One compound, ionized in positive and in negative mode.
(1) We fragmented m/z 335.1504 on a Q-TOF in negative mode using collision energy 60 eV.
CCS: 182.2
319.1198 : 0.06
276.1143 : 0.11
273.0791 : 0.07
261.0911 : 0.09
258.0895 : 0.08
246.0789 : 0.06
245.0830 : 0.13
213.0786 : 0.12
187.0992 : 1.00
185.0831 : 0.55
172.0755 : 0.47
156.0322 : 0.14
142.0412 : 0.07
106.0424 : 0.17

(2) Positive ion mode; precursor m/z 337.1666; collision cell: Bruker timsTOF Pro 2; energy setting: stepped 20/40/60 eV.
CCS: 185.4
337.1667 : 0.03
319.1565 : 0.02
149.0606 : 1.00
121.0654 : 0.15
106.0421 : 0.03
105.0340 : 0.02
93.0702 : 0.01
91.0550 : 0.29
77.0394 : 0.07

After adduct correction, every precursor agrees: 336.1577 from 335.1504 as [M-H]-, 336.1593 from 337.1666 as [M+H]+.
formula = C19H20N4O2
fragments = from the [M+H]+ precursor, 149.0606 C9H9O2+, 121.0654 C8H9O+, 91.0550 C7H7+, 77.0394 C6H5+
smiles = Cc1ccc(C(=O)Nc2ccccc2-c2nc(CC)n[nH]2)cc1OC
